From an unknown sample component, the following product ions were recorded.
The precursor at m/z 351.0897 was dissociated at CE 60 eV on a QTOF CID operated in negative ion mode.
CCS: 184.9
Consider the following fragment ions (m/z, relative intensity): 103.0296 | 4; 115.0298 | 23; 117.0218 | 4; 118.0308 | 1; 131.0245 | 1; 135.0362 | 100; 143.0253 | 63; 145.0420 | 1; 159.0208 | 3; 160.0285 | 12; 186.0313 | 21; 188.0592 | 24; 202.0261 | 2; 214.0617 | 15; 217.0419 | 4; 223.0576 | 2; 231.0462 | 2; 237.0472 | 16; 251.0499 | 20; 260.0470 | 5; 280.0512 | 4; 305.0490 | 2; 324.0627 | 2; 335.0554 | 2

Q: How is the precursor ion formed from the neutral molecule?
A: [M-H]-
Q: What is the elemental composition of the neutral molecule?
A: C18H13FN4O3
Q: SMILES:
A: O=c1[nH]c2cc(-c3nc(-c4ccccc4F)no3)ccc2c(=O)n1CC
